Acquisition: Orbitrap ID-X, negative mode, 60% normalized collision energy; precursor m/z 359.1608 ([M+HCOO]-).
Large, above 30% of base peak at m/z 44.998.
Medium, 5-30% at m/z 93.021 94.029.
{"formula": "C18H22N2O3", "smiles": "COCCOc1cc(C(=O)NCCCc2ccccc2)ccn1"}
